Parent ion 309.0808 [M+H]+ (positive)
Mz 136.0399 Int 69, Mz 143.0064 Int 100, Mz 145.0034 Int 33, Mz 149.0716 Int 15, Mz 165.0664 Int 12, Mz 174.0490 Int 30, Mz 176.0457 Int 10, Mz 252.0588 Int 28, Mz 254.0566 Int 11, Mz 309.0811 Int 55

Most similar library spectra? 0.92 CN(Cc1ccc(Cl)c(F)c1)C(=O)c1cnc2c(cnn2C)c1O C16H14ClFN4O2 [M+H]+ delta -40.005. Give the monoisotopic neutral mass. 308.0728. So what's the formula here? C15H14ClFN2O2. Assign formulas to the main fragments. 174.0490 C8H10ClFN+; 165.0664 C8H9N2O2+; 143.0064 C7H5ClF+; 136.0399 C7H6NO2+. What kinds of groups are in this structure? amide, benzene ring, pyridine, aryl fluoride, aryl chloride. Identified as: N-[(4-chloro-3-fluorophenyl)methyl]-N,6-dimethyl-4-oxo-1,4-dihydropyridine-3-carboxamide. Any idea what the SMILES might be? Cc1cc(=O)c(C(=O)N(C)Cc2ccc(Cl)c(F)c2)c[nH]1. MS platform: Bruker timsTOF Pro 2. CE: 20 eV. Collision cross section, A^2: 170.8.
